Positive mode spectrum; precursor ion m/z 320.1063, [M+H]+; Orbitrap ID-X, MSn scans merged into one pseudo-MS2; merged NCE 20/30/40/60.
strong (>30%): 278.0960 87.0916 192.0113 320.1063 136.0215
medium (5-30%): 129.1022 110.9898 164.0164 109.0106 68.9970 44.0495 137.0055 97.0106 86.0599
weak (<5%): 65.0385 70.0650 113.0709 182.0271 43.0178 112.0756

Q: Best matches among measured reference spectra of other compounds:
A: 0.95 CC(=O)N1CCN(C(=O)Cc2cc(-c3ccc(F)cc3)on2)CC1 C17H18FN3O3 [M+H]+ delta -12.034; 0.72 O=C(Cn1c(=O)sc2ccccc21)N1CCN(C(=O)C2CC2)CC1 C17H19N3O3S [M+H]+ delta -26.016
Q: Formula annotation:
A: C15H17N3O3S
Q: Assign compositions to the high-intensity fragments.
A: 278.0960 C13H16N3O2S+; 192.0113 C9H6NO2S+; 164.0164 C8H6NOS+; 136.0215 C7H6NS+; 129.1022 C6H13N2O+; 87.0916 C4H11N2+; 86.0599 C4H8NO+; 44.0495 C2H6N+
Q: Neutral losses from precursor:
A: C2H2O (ketene) to 278.0960
Q: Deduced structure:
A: CC(=O)N1CCN(C(=O)Cc2cc(-c3cccs3)on2)CC1
